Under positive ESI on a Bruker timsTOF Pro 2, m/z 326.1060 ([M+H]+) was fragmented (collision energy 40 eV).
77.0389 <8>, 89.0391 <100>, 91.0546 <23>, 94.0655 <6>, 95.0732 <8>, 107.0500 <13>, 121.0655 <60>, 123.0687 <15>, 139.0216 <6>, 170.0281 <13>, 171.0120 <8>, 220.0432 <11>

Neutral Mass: 325.0984
Candidate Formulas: C15H19NO5S (+1.0 ppm), C9H20N5O4PS (+4.2 ppm), C10H19F4NO4S (+5.0 ppm), C11H21ClN3O4P (+8.9 ppm); 58 CHNOPSFCl formulas within 10 ppm
Formula: C15H19NO5S
Fragments: 170.0281 C7H8NO2S+; 123.0687 C7H9NO+; 121.0655 C8H9O+; 91.0546 C7H7+; 89.0391 C7H5+
Smiles: COCc1cccc(S(=O)(=O)N2C3CCC2C(C(=O)O)C3)c1
Name: 7-[3-(methoxymethyl)benzenesulfonyl]-7-azabicyclo[2.2.1]heptane-2-carboxylic acid
